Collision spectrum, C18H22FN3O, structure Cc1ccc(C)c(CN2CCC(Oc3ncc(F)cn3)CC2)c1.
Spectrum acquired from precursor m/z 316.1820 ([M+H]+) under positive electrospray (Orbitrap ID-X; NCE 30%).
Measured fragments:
- intense: 119.0852 [C9H11+]
- moderate: 84.0804 [C5H10N+] / 202.1590 [C14H20N+] / 233.1088 / 316.1825 [C18H23FN3O+]
- faint: 82.0647 [C5H8N+]
